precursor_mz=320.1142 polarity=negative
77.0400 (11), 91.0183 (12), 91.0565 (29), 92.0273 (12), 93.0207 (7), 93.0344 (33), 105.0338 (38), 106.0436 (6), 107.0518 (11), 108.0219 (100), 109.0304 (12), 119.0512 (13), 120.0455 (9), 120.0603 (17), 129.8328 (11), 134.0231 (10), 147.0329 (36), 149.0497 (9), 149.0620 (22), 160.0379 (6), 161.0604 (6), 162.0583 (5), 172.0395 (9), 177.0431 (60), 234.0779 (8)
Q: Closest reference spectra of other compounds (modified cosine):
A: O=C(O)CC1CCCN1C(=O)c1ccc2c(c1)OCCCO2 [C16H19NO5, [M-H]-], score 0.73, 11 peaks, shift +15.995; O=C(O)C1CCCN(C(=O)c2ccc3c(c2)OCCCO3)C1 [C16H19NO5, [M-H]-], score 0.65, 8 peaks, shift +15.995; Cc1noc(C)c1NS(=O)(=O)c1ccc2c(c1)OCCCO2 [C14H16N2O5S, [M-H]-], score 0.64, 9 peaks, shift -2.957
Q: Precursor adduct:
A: [M-H]-
Q: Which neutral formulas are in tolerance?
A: C16H19NO6 (+0.7 ppm), C17H20FNO2S (+5.0 ppm), C13H24Cl2F3N (-7.2 ppm), C7H22ClFN7O2P (-9.5 ppm); 46 CHNOPSFCl formulas within 10 ppm
Q: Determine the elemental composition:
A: C16H19NO6
Q: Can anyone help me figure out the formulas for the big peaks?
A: 177.0431 C9H7NO3-, 147.0329 C8H5NO2-, 108.0219 C6H4O2-, 105.0338 C7H5O-, 93.0344 C6H5O-
Q: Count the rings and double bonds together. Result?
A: 8
Q: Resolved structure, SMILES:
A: O=C(O)CC1COCCN1C(=O)c1ccc2c(c1)OCCCO2
Q: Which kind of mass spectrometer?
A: Bruker timsTOF Pro 2
Q: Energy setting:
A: 60 eV
Q: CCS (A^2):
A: 171.9
